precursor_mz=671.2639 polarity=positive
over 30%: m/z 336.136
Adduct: [2M+H]+
Formula: C16H18FN3O4
Fragments: 336.136 C16H19FN3O4+
Instrument: Bruker timsTOF Pro 2
Collision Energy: 20 eV
Ccs: 246.3
